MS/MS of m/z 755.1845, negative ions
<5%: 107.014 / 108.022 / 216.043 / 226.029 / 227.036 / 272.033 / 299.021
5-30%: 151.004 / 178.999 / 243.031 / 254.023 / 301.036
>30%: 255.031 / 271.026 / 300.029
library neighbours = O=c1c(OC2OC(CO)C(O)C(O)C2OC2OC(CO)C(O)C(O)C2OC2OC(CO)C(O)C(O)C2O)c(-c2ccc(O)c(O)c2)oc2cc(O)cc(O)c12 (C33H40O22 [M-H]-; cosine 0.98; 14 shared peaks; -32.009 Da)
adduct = [M-H]-
formula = C36H36O18
fragments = 301.036 C15H9O7-, 300.029 C15H8O7-, 272.033 C14H8O6-, 271.026 C14H7O6-, 255.031 C14H7O5-, 254.023 C14H6O5-, 243.031 C13H7O5-, 151.004 C7H3O4-
diagnostic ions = 151.004 = flavonoid A-ring RDA ion (1,3A-)
class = Flavonoids
np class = Shikimates and Phenylpropanoids / Flavonoids / Flavonols
smiles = CC1OC(Oc2c(-c3ccc(O)c(O)c3)oc3cc(O)cc(O)c3c2=O)C(OC2OC(COC(=O)C=Cc3ccc(O)cc3)C(O)C(O)C2O)C(O)C1O
name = Quercetin 3-O-[2''-O-(6'''-O-p-coumaroyl)-b-D-glucopyranosyl]-a-L-rhamnopyranoside
instrument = Orbitrap ID-X
collision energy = NCE 60
